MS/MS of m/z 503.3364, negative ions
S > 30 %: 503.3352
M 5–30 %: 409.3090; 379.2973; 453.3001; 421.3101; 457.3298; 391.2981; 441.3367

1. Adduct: [M-H]-
2. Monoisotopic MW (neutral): 504.3451
3. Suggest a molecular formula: C30H48O6
4. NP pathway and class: Terpenoids; Triterpenoids
5. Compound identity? arjungenin
6. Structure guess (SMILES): CC1(C)CCC2(C(=O)O)CCC3(C)C(=CCC4C5(C)CC(O)C(O)C(C)(CO)C5CCC43C)C2C1O
7. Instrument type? Orbitrap ID-X
8. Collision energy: NCE 20/45/60 merged
